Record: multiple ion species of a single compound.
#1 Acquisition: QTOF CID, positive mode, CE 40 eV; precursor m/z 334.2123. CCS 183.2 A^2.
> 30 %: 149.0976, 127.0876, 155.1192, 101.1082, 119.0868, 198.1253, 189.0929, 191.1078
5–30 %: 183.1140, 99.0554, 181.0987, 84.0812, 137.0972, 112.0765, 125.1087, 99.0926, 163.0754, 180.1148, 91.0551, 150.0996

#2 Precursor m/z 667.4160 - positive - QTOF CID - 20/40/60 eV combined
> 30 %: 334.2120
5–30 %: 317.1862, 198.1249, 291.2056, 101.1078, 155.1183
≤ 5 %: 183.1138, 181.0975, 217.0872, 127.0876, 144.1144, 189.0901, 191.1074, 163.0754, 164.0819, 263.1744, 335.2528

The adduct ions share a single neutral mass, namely 333.2050 from 334.2123 as [M+H]+, 333.2044 from 667.4160 as [2M+H]+.
Formula	C18H27N3O3
Fragments	from the [M+H]+ precursor, 155.1192 C8H15N2O+; 149.0976 C10H13O+; 127.0876 C6H11N2O+; 119.0868 C9H11+; 101.1082 C5H13N2+
Smiles	Cc1cc(C)c(C)c(OCCC(=O)N2CCCN(C(N)=O)CC2)c1
